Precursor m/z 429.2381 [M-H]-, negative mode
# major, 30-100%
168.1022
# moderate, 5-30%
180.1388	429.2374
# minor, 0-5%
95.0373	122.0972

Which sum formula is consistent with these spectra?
C24H34N2O5
2D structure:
CCOC(=O)C(CCc1ccccc1)NC(C)C(=O)N1C(C(=O)O)CC2CCCCC21
Common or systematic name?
trandolapril
MS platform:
Orbitrap ID-X, MSn scans merged into one pseudo-MS2
CE:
stepped or merged NCE 20/30/40/60
